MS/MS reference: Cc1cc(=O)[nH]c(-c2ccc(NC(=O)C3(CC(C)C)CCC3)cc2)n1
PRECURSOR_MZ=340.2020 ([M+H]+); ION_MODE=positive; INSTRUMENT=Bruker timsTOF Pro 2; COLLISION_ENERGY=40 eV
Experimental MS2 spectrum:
312.1710(100) "C18H22N3O2+";229.1343(15);203.0833(13);84.0450(12);340.2030(10) "C20H26N3O2+";202.0982(7) "C11H12N3O+";270.1241(5) "C15H16N3O2+"
